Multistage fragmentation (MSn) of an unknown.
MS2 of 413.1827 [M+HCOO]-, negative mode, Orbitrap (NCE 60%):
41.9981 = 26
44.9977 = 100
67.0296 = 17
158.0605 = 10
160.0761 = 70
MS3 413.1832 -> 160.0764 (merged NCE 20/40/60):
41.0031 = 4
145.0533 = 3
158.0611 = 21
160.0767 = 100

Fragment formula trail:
C21H25N4O5- -(C11H15N3O4)-> C10H10NO-
1. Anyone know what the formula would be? C20H24N4O3
2. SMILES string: O=C1CCc2cc(CC(=O)NC3CC(Cn4cccn4)CC3O)ccc2N1
